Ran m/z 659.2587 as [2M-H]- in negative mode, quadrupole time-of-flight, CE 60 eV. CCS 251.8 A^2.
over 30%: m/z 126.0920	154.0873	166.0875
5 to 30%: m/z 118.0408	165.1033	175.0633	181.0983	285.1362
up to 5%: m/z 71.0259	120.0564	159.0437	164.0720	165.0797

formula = C16H18N4O4
fragments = 285.1362 C15H17N4O2-; 175.0633 C8H7N4O-; 166.0875 C9H12NO2-; 154.0873 C8H12NO2-; 126.0920 C7H12NO-; 120.0564 C6H6N3-; 118.0408 C6H4N3-; 71.0259 C2H3N2O-
smiles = O=C(O)C(C(=O)NCc1nc(-c2ccncc2)no1)C1CCCC1
